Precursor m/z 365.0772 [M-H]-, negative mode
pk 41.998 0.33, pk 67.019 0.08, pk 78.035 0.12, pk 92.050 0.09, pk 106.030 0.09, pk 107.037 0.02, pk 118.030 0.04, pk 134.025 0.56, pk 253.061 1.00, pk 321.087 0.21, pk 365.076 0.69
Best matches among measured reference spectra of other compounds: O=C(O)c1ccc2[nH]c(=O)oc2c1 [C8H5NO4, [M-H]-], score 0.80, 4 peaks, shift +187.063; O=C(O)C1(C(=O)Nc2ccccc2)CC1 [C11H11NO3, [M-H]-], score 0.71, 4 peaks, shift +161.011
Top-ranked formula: C19H14N2O6
Which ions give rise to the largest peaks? 321.087 C18H13N2O4-; 253.061 C14H9N2O3-; 134.025 C7H4NO2-; 78.035 C5H4N-; 41.998 CNO-
What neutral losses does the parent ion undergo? CO2 (carbon dioxide) to 321.087
Elucidated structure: O=C(Nc1ccc(O)c(C(=O)O)c1)c1cccc(NC(=O)c2ccco2)c1
Which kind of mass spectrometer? Orbitrap ID-X, MSn scans merged into one pseudo-MS2
Collision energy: stepped or merged NCE 20/30/40/60
